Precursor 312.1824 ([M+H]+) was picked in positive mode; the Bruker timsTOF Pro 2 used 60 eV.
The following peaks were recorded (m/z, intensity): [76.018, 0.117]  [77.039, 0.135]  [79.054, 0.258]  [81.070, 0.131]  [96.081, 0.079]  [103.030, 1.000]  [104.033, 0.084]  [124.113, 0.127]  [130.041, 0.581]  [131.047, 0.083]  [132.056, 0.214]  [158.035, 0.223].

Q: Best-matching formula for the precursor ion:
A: C17H22N5O+
Q: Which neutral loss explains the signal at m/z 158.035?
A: C9H18N2
Q: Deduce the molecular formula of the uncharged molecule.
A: C17H21N5O
Q: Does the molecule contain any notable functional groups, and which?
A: amide, tertiary amine, pyridine, piperidine
Q: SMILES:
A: O=C(NCC1CCCCN1C1CC1)c1cnc2nccnc2c1
